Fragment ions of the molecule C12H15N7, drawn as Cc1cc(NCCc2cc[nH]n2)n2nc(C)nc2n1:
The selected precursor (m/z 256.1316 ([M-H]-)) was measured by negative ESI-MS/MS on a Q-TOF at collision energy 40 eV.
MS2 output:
over 30%: 162.0791 [C7H8N5-] 97.0521. 5 to 30%: 121.0518 81.0456 [C4H5N2-]. up to 5%: 160.0629 [C7H6N5-] 147.0674 [C7H7N4-].
CCS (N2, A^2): 161.4
